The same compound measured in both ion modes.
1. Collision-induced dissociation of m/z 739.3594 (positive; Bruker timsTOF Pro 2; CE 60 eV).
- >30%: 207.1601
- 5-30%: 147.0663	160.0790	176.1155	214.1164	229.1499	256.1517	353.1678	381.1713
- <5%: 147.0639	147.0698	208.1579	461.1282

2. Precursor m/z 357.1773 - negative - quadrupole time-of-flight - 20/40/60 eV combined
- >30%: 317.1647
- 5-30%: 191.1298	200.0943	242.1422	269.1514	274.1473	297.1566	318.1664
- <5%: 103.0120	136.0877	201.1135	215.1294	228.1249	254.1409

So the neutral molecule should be 358.1851 from 739.3594 as [2M+Na]+, 358.1846 from 357.1773 as [M-H]-.
1. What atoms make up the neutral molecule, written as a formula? C14H21F3N8
2. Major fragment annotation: from the [2M+Na]+ precursor, 207.1601 C11H19N4+; 176.1155 C8H15N3Na+; 147.0663 C7H7N4+; 147.0639 C5H8N4Na+
3. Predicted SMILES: CC(C)c1nc(C2CCCCN2Cc2nnnn2CC(F)(F)F)n[nH]1
